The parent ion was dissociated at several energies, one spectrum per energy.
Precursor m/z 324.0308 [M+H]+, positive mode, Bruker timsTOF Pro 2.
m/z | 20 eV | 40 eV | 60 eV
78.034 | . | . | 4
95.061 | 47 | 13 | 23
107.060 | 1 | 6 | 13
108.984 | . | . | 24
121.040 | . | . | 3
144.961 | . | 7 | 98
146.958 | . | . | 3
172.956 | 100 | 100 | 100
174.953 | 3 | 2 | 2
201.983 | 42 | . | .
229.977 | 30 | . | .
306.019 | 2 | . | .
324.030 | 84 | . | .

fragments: 229.977 C9H6Cl2NO2+; 201.983 C8H6Cl2NO+; 172.956 C7H3Cl2O+; 144.961 C6H3Cl2+; 108.984 C6H2Cl+; 107.060 C6H7N2+; 95.061 C5H7N2+
formula: C14H11Cl2N3O2
smiles: O=C(CNC(=O)c1ccc(Cl)cc1Cl)Nc1cccnc1
